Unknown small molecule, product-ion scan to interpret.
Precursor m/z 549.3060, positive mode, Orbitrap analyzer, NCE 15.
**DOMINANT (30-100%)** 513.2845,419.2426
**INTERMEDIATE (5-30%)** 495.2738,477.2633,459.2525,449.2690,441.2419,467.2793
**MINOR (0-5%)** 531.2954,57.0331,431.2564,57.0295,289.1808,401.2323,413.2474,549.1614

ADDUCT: [M+H]+
FORMULA: C30H44O9
SMILES: CC(CC(=O)CC(C)(O)C1CC(=O)C2(C)C3=C(C(=O)C(O)C12C)C1(C)CCC(O)C(C)(C)C1CC3O)C(=O)O
NAME: 20-Hydroxylganoderic acid G
